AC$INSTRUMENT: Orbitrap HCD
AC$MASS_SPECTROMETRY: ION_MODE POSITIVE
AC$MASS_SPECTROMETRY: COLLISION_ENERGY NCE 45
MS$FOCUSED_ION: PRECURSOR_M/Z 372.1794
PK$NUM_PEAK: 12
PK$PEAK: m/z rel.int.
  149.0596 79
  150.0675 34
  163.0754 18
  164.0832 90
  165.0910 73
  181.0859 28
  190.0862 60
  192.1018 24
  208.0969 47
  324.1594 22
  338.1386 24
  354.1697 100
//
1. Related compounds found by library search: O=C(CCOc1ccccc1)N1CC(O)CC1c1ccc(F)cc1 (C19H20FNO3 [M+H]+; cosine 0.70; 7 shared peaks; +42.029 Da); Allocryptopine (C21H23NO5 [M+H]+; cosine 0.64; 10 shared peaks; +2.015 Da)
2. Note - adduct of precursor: [M+H]+
3. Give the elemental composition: C21H25NO5
4. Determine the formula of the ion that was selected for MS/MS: C21H26NO5+
5. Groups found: methoxy, benzene ring
6. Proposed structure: c1(OC)cc2c(cc1OC)C1Cc3ccc(OC)c(OC)c3C[N+]1([O-])CC2
7. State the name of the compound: Corynoxidine
8. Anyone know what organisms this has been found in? Stephania rotunda, Stephania glabra, Berberis nummularia, among others
